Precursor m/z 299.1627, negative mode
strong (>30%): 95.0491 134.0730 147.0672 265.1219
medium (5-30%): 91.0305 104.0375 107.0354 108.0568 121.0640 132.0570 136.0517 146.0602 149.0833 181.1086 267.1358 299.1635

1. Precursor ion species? [M-H]-
2. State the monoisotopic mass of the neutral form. 300.1699
3. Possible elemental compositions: C15H20N6O (+0.4 ppm), C12H21FN6O2 (-3.4 ppm), C14H25ClN4O (-5.7 ppm), C15H25FN2OS (+9.4 ppm); 22 CHNOPSFCl formulas within 10 ppm
4. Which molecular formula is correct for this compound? C15H20N6O
5. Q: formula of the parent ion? C15H19N6O-
6. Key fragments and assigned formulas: 265.1219 C14H13N6-; 147.0672 C7H7N4-; 134.0730 C7H8N3-; 108.0568 C5H6N3-; 95.0491 C6H7O-
7. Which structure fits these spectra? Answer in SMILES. COC1CC(c2nc(C)n[nH]2)N(Cc2cc(C#N)n(C)c2)C1
8. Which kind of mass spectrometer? Bruker timsTOF Pro 2
9. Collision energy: 40 eV
10. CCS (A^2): 175.2
